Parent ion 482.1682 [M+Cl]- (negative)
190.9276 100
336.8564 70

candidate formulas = C23H30FN3O3S (-0.9 ppm), C21H24F3N7O (-1.4 ppm), C16H30FN9OS2 (-2.4 ppm), C16H36ClFN5O2PS (-2.7 ppm); 76 CHNOPSFCl formulas within 5 ppm
formula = C21H24F3N7O
instrument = Orbitrap ID-X
collision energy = NCE 15%
